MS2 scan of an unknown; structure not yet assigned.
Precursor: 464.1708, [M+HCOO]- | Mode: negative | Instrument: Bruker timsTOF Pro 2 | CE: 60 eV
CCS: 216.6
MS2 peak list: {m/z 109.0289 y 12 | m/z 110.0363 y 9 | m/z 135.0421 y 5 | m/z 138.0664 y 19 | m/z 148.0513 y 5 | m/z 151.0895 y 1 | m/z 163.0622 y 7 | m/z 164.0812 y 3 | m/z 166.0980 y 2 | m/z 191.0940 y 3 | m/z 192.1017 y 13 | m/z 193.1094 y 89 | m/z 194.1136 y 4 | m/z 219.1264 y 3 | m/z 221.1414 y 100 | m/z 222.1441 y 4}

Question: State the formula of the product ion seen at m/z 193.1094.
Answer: C9H13N4O-
Question: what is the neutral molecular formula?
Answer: C20H26ClN5O3
Question: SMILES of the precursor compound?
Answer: C1CN(C(=O)NCc2ccc(Cl)cc2OC)CCC1Nc1cc(OCC)ncn1
